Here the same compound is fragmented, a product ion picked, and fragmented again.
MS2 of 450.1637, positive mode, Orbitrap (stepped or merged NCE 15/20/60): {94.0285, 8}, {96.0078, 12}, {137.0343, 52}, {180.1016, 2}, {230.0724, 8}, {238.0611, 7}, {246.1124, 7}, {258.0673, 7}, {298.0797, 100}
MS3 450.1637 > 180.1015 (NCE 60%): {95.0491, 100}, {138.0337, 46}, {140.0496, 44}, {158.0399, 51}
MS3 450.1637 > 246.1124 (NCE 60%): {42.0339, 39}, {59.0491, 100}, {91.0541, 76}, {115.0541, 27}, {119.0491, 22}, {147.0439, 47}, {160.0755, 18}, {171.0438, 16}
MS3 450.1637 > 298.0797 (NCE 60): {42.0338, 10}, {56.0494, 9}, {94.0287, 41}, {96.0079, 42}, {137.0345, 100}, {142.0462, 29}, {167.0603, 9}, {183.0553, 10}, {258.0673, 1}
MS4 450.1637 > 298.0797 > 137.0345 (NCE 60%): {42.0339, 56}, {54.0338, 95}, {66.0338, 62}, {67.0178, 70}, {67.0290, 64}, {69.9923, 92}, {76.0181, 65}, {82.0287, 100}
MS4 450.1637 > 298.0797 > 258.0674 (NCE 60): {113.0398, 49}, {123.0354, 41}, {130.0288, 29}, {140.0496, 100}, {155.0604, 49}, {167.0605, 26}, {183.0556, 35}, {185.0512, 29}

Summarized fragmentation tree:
C22H23F3N3O4+ -(C12H9F3N2O2)-> C10H14NO2+
C22H23F3N3O4+ -(C8H7F3N2O)-> C14H16NO3+
C22H23F3N3O4+ -(C9H12O2)-> C13H11F3N3O2+ -(C7H6F3N)-> C6H5N2O2+
C22H23F3N3O4+ -(C9H12O2)-> C13H11F3N3O2+ -(F2H2)-> C13H9FN3O2+
Q: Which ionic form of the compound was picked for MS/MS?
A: [M+H]+
Q: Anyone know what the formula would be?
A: C22H22F3N3O4
Q: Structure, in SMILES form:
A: COCCOc1ccc(C2NC(=O)NC(C)=C2C(=O)Nc2ccccc2C(F)(F)F)cc1
